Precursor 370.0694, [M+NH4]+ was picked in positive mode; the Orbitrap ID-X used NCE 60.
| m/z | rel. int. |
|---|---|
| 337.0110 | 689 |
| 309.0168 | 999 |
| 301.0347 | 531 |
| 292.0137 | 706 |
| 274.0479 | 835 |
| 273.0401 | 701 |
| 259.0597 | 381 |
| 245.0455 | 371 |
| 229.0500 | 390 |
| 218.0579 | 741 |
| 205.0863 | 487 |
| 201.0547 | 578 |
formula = C16H13ClO7
class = Phenylpropanoids and polyketides > Isocoumarins and derivatives
smiles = COC1=C(Cl)C(C)(O)c2c(oc(=O)c3c(O)cc(OC)cc23)C1=O
name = (1R)-2-chloro-1,7-dihydroxy-3,9-dimethoxy-1-methylbenzo[c]chromene-4,6-dione
reported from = Rhizopycnis vagum
